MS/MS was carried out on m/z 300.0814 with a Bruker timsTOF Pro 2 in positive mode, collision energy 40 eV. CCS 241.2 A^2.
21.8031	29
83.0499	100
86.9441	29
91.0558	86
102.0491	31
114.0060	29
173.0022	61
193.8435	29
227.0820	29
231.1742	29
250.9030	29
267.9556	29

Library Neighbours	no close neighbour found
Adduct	[M+H]+
Neutral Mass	299.0740
Candidate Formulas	C12H14FN3O3S (+0.4 ppm), C10H19FNO4PS (-5.1 ppm), C14H12F3NO3 (-9.4 ppm); 49 CHNOPSFCl formulas within 10 ppm
Formula	C12H14FN3O3S
Smiles	Cc1nc(CN(C)S(=O)(=O)c2c(C)cccc2F)no1
